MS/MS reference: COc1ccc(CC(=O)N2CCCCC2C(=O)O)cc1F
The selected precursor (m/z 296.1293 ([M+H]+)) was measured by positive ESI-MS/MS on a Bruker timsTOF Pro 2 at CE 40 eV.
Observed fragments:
+++ (above 30% of base peak): [84.081; 139.056]
++ (5-30%): [130.087]
+ (below 5%): [77.039; 105.034]
CCS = 166.9
